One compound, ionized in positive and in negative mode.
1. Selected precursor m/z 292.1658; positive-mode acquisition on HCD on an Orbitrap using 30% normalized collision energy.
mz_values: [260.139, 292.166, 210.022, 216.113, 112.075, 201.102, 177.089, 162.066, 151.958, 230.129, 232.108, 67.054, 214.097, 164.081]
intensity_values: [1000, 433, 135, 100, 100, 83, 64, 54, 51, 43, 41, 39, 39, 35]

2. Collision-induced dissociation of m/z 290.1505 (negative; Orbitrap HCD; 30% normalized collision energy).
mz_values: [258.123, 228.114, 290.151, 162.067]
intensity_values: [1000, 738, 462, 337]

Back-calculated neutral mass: 291.1585 from 292.1658 as [M+H]+, 291.1578 from 290.1505 as [M-H]-.
1. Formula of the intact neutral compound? C15H21N3O3
2. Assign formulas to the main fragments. from the [M+H]+ precursor, 260.139 C14H18N3O2+, 216.113 C12H14N3O+, 201.102 C12H13N2O+, 177.089 C9H11N3O+, 112.075 C6H10NO+
3. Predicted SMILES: COC1(CNc2cc(C)nc3onc(C)c23)CCOCC1
